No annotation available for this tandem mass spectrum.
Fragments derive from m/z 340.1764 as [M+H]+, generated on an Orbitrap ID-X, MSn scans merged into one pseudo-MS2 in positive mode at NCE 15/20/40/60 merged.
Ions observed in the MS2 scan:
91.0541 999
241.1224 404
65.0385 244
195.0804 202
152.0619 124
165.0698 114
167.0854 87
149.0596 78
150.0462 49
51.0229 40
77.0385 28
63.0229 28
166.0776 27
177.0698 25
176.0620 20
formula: C18H21N5O2
smiles: CCOc1cc(CNc2nnnn2C)ccc1OCc1ccccc1
